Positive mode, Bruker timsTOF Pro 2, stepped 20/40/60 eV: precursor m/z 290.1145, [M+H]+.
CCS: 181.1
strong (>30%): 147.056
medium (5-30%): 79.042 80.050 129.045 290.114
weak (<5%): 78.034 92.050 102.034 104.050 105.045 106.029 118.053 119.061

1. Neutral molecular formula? C14H15N3O4
2. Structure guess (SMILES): OC(=O)C(NC(=O)c1cc(-c2cccnc2)on1)C(C)C
